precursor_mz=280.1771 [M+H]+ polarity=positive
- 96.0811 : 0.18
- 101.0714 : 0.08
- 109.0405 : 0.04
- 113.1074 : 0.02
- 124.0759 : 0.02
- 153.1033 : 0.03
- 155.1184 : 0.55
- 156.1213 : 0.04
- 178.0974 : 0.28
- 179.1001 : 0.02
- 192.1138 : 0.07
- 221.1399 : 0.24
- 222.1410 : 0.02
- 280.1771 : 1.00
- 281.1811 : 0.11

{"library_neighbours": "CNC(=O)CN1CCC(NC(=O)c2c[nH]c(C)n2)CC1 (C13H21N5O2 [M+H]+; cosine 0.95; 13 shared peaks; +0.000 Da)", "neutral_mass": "279.1695", "formula": "C13H21N5O2", "fragments": "221.1399 C11H17N4O+, 178.0974 C9H12N3O+, 155.1184 C8H15N2O+", "groups": "amide; tertiary amine; piperidine; imidazole", "smiles": "CNC(=O)CN1CCC(NC(=O)c2cn(C)cn2)CC1", "instrument": "Bruker timsTOF Pro 2", "collision_energy": "20 eV", "ccs": "167.7"}
